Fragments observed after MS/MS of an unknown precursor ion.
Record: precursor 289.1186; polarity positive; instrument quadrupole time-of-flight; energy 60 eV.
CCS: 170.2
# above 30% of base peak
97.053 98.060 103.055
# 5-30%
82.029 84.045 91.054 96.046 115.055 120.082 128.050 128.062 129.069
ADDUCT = [M+H]+
PRECURSOR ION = C15H17N2O4+
FRAGMENTS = 120.082 C8H10N+; 115.055 C9H7+; 103.055 C8H7+; 98.060 C5H8NO+; 97.053 C5H7NO+
FORMULA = C15H16N2O4
SMILES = Cc1nc(C)c(C(=O)NC(Cc2ccccc2)C(=O)O)o1
